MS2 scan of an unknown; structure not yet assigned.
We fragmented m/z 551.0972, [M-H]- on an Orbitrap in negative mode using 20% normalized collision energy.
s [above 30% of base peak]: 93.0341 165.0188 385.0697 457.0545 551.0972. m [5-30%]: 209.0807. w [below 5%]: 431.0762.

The [M-H]- assignment implies a neutral mass of 551.0972 + 1.0073 = 552.1045 Da.
Tolerance 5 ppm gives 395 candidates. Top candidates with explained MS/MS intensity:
C30H15F3N4O4 -0.1 ppm, 100%
C28H12N10O4 +0.3 ppm, 100%
C31H20O10 -2.1 ppm, 100%
Fragment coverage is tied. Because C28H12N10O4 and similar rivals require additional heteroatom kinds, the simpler C31H20O10 is chosen (-2.1 ppm; RDBE 22).
Product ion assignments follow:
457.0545 C25H13O9-, loss of C6H6O
431.0762 C24H15O8-, loss of C7H4O2
385.0697 C23H13O6-, loss of C8H6O4
93.0341 C6H5O-, loss of C25H14O9
With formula C31H20O10, the structure that explains the spectrum is COc1cc(O)c2c(=O)c(-c3c(O)cc(O)c4c(=O)cc(-c5ccc(O)cc5)oc34)c(-c3ccc(O)cc3)oc2c1.
